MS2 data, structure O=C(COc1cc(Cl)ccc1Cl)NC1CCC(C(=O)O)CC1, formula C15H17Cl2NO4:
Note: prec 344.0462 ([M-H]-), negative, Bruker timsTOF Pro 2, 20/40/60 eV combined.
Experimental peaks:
m/z (Th)	RelativeIntensity	assignment
124.979	0.04	C6H2ClO-
125.060	0.04	C7H9O2-
159.973	0.19
160.957	1.00	C6H3Cl2O-
182.001	0.03	C8H5ClNO2-
217.978	0.14	C8H6Cl2NO2-
344.047	0.24	C15H16Cl2NO4-
CCS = 188.2
